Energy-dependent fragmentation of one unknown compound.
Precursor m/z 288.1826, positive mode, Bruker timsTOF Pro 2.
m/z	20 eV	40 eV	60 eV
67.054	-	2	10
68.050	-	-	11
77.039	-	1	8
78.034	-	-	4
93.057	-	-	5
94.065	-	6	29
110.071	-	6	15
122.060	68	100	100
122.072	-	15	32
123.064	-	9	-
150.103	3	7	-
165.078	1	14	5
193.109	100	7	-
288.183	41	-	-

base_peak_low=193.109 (C9H13N4O+); base_peak_high=122.060 (C7H8NO+)
Adduct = [M+H]+
Fragments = 193.109 C9H13N4O+, 165.078 C7H9N4O+, 122.072 C6H8N3+, 122.060 C7H8NO+, 110.071 C5H8N3+, 94.065 C6H8N+
Formula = C15H21N5O
Smiles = Cc1ccc(C(=O)NCc2nnc(C3CCC3)n2C)n1C
